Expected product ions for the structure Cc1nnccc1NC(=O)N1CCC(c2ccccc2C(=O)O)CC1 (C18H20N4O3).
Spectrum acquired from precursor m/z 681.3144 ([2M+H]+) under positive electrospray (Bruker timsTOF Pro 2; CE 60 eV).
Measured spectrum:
136.0507 100 C6H6N3O+
171.0809 11 C12H11O+
188.1079 41 C12H14NO+
206.1177 100 C12H16NO2+
232.0973 17 C13H14NO3+
233.1047 11
341.1619 26 C18H21N4O3+
